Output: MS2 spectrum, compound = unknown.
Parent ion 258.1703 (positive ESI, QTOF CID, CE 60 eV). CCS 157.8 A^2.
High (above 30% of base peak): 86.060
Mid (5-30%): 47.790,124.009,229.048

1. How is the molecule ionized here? [M+H]+
2. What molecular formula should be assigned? C13H23NO4
3. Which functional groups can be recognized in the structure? carboxylic acid; amide; morpholine
4. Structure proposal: CCCC(CCC)C(=O)N1CCOC(C(=O)O)C1
